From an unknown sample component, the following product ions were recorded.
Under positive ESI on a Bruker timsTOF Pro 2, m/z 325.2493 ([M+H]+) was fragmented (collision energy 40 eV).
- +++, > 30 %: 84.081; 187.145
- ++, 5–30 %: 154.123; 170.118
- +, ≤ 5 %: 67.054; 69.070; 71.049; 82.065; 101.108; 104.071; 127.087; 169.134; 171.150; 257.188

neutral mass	324.2413
precursor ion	C18H33N2O3+
fragments	187.145 C9H19N2O2+; 170.118 C9H16NO2+; 154.123 C9H16NO+; 101.108 C5H13N2+; 84.081 C5H10N+
diagnostic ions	84.081 = tetrahydropyridinium (piperidine type)
formula	C18H32N2O3
smiles	O(C1CCCC1)C(CC)C(=O)NC1CCN(C(=O)CCC)CC1
